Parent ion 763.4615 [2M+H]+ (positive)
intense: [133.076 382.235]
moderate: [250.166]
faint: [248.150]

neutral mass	381.2277
formula	C20H27N7O
smiles	CNC(=O)c1nc(C)c(C)c(N2CCC(NCc3cc(C#N)n(C)c3C)C2)n1
instrument	Bruker timsTOF Pro 2
collision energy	20/40/60 eV combined
ccs	273.2
